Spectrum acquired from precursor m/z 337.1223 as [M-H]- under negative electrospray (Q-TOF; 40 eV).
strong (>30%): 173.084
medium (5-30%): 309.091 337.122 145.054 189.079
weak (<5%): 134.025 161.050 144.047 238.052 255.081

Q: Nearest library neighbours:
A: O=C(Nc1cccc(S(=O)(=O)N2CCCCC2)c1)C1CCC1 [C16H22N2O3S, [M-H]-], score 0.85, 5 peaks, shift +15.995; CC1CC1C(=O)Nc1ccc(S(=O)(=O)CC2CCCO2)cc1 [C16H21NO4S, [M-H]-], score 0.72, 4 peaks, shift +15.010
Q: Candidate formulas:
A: C11H23ClN6O2S (+1.2 ppm), C16H22N2O4S (-1.3 ppm), C7H21F3N8S2 (+3.9 ppm), C19H24ClFS (+7.2 ppm), C15H25Cl2FN2O (-9.5 ppm); 67 CHNOPSFCl formulas within 10 ppm
Q: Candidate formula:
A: C16H22N2O4S
Q: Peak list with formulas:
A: 309.091 C14H17N2O4S-; 173.084 C11H11NO-; 145.054 C9H7NO-
Q: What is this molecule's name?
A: N-{4-[(3-hydroxypiperidin-1-yl)sulfonyl]phenyl}cyclobutanecarboxamide
Q: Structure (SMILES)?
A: O=C(Nc1ccc(S(=O)(=O)N2CCCC(O)C2)cc1)C1CCC1
